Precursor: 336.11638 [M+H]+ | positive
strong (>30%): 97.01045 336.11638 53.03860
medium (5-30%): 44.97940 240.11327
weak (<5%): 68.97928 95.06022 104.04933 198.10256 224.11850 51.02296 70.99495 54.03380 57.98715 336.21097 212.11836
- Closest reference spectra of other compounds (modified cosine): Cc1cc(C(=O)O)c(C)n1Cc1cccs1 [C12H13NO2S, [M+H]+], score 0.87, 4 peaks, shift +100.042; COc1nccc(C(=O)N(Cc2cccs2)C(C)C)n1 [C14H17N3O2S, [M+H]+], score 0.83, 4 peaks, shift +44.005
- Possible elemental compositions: C11H18F5N3OS (+0.1 ppm), C19H17N3OS (-0.4 ppm), C16H15F2N3O3 (+2.9 ppm); 32 CHNOPSFCl formulas within 5 ppm
- Elemental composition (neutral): C19H17N3OS
- Calculated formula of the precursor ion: C19H18N3OS+
- Proposed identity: 4-METHYL-2-PHENYL-8-[(THIOPHEN-2-YL)METHYL]-5H,6H,7H,8H-PYRIDO[2,3-D]PYRIMIDIN-7-ONE
- Resolved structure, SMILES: Cc1nc(-c2ccccc2)nc2c1CCC(=O)N2Cc1cccs1
- Which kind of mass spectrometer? Orbitrap ID-X, MSn scans merged into one pseudo-MS2
- Energy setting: NCE 20/40/45/60 merged
